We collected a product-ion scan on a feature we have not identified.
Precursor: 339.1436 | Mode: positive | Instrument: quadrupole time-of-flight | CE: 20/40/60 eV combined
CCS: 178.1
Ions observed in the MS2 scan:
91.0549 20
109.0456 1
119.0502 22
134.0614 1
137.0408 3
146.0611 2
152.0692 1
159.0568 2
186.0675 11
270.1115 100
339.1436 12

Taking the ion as [M+H]+, the neutral mass is 339.1436 - 1.0073 = 338.1363 Da.
Elemental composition C16H17F3N4O (+2.6 ppm, RDBE 9), picked from 56 formulas within 10 ppm.
What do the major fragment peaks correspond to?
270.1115 C14H15F3NO+, loss of C2H3N3
186.0675 C10H8N3O+, loss of C6H10F3N
119.0502 C8H7O+, loss of C8H11F3N4
Fragmentation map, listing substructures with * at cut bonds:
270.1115 *Cc1ccccc1C(=O)N1CCC(C(F)(F)F)CC1
186.0675 *C(=O)c1ccccc1Cn1cncn1
119.0502 *Cc1ccccc1C(*)=O
It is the C16H17F3N4O compound drawn as O=C(c1ccccc1Cn1cncn1)N1CCC(C(F)(F)F)CC1.
